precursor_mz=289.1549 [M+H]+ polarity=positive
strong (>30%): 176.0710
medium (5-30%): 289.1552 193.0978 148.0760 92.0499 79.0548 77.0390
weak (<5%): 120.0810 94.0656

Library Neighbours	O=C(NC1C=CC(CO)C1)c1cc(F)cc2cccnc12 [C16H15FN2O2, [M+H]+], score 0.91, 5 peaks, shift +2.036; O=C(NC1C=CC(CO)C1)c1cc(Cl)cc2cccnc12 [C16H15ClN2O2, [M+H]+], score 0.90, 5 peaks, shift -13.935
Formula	C16H20N2O3
Fragments	176.0710 C10H10NO2+; 148.0760 C9H10NO+; 77.0390 C6H5+
Groups	amide, benzene ring
Smiles	CCC(=O)Nc1cccc(C(=O)NC2CC3CCC2O3)c1
Instrument	Bruker timsTOF Pro 2
Collision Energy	20/40/60 eV combined
Ccs	173.1
